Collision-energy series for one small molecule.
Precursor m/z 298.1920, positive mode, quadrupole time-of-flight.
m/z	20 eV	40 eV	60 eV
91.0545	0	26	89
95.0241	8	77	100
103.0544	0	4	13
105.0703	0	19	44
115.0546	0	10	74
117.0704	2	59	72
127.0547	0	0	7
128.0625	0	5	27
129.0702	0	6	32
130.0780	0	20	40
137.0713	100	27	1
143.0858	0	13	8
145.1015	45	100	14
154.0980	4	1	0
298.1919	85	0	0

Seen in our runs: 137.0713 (C7H9N2O+) tops the low-energy scan, 95.0241 (C4H3N2O+) tops the high-energy scan.
Question: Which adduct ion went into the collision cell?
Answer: [M+H]+
Question: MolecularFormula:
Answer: C18H23N3O
Question: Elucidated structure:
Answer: CC(C)n1cc(C(=O)NCC2CCCc3ccccc32)cn1
Question: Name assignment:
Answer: 1-(propan-2-yl)-N-[(1,2,3,4-tetrahydronaphthalen-1-yl)methyl]-1H-pyrazole-4-carboxamide
